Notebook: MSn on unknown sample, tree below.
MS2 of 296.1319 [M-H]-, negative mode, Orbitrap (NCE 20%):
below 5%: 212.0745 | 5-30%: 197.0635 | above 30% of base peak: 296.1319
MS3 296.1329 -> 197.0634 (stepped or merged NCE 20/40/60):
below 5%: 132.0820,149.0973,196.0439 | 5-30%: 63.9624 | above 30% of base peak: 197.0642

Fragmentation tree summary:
C15H22NO3S- -(C5H9NO)-> C10H13O2S-
Question: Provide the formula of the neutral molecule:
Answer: C15H23NO3S
Question: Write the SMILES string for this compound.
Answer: c1cc(C(C)(C)C)ccc1S(=O)(=O)NCC1(O)CCC1
